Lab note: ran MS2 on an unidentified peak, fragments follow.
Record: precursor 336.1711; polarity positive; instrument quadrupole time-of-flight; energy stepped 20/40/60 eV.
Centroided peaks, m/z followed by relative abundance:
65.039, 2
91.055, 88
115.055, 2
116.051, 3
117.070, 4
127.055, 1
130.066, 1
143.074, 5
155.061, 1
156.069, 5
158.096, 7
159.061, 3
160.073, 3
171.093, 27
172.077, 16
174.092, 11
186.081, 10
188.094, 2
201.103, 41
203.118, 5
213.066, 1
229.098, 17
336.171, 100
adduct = [M+H]+
precursor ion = C20H22N3O2+
fragments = 201.103 C12H13N2O+; 171.093 C11H11N2+; 91.055 C7H7+
formula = C20H21N3O2
rdbe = 12
groups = amide; benzene ring; pyrimidine
smiles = CC(C)c1ccc2nc(CC(=O)NCc3ccccc3)[nH]c(=O)c2c1
name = N-benzyl-2-[4-oxo-6-(propan-2-yl)-3,4-dihydroquinazolin-2-yl]acetamide
